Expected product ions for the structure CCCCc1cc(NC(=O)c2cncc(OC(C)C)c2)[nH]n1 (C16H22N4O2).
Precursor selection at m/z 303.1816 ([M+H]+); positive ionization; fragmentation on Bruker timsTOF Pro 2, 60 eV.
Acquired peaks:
68.0494 5%; 76.0184 9%
78.0335 6%; 80.0368 7%
84.0556 4%; 94.0291 100%
96.0446 40%; 110.0351 13%
121.0405 7%; 122.0240 10%
140.1189 4%; 150.1030 3%
166.0979 10%; 200.0701 25%
213.0775 7%; 243.1246 17%
Collision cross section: 185.7
